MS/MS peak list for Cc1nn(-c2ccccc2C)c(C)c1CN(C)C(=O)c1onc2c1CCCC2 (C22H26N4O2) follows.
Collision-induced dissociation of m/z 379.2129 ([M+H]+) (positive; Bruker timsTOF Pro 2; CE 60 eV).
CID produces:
peak,Ion m/z,rel_int,label
1,143.074,0.35,
2,144.081,0.43,
3,157.090,0.27,
4,158.097,0.74,
5,183.093,0.37,C12H11N2+
6,184.103,0.31,
7,185.108,0.51,C12H13N2+
8,199.124,1.00,C13H15N2+
Collision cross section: 197.2
